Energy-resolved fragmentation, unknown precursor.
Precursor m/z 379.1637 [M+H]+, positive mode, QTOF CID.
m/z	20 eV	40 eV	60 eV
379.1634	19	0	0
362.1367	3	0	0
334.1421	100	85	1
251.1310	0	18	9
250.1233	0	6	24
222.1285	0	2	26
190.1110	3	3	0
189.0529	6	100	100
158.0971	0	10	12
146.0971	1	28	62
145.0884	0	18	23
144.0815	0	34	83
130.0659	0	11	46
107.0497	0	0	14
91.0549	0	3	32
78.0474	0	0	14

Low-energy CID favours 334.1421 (C19H19F3NO+), whereas high-energy CID favours 189.0529 (C9H8F3O+).
1. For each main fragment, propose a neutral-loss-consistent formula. 334.1421 C19H19F3NO+; 189.0529 C9H8F3O+; 107.0497 C7H7O+
2. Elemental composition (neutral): C20H21F3N2O2
3. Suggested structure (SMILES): CC1CC(C(N)=O)c2ccccc2N1Cc1cccc(OCC(F)(F)F)c1
4. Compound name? 2-methyl-1-{[3-(2,2,2-trifluoroethoxy)phenyl]methyl}-1,2,3,4-tetrahydroquinoline-4-carboxamide
